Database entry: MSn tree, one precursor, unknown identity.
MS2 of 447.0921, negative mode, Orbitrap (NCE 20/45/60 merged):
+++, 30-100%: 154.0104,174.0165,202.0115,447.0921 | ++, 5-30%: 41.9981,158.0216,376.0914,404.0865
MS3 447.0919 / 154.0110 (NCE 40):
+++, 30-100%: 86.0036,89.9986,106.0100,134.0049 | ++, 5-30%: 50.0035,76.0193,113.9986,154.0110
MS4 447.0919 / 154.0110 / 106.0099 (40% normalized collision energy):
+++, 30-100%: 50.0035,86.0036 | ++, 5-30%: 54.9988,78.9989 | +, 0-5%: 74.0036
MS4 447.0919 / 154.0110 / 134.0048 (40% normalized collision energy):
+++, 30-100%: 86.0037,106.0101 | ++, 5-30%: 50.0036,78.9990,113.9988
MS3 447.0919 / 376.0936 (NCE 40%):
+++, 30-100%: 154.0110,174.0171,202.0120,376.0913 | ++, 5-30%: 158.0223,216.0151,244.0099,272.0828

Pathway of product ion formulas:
C20H14F3N4O5-, minus C13H12FN3O4 gives C7H2F2NO-, minus CHFO gives C6HFN-
C20H14F3N4O5-, minus C13H12FN3O4 gives C7H2F2NO-, minus FH gives C7HFNO-
adduct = [M-H]-
formula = C20H15F3N4O5
smiles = C(=O)(NCc1ccc(C2(C)NC(=O)NC2=O)cc1)c1cc2c(C(F)(F)F)cc(=O)[nH]c2o1
